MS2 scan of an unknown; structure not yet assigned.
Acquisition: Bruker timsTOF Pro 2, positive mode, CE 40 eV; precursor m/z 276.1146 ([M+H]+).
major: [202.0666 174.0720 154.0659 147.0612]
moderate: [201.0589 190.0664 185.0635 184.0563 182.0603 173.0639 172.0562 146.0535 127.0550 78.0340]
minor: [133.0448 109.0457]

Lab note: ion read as [M+H]+, so M = 276.1146 - 1.0073 = 275.1073 Da.
Elemental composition C14H14FN3O2 (+1.2 ppm, RDBE 9), picked from 24 formulas within 10 ppm.
Explaining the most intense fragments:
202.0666 C12H9FNO+, loss of C2H6N2O
201.0589 C12H8FNO+, loss of C2H7N2O
190.0664 C11H9FNO+, loss of C3H6N2O
184.0563 C12H7FN+, loss of C2H8N2O2
182.0603 C12H8NO+, loss of C2H7FN2O
174.0720 C11H9FN+, loss of C3H6N2O2
78.0340 C5H4N+, loss of C9H11FN2O2
We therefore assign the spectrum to CNC(=O)NCc1cccnc1Oc1cccc(F)c1, a compound of formula C14H14FN3O2.
